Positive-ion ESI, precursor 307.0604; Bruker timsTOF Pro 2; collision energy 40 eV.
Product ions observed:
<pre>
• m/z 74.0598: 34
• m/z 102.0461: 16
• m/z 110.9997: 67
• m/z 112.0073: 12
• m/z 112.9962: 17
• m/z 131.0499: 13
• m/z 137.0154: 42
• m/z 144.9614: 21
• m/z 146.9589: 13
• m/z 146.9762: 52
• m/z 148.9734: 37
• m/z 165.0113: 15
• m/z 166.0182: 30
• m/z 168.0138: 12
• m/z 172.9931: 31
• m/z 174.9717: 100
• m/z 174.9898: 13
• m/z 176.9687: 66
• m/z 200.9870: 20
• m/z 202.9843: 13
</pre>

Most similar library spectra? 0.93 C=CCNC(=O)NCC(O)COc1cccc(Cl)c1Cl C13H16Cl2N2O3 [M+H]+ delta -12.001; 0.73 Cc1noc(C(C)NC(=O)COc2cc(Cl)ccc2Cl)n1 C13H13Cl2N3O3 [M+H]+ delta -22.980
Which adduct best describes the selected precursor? [M+H]+
Theoretical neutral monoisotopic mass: 306.0538
Composition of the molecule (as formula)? C12H16Cl2N2O3
Assigned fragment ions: 200.9870 C9H7Cl2O+, 174.9717 C7H5Cl2O+, 172.9931 C8H7Cl2+, 146.9762 C6H5Cl2+, 144.9614 C6H3Cl2+, 137.0154 C8H6Cl+, 110.9997 C6H4Cl+, 74.0598 C3H8NO+
Identify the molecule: 1-[3-(2,3-dichlorophenoxy)-2-hydroxypropyl]-3-ethylurea
Top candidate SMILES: CCNC(=O)NCC(O)COc1cccc(Cl)c1Cl
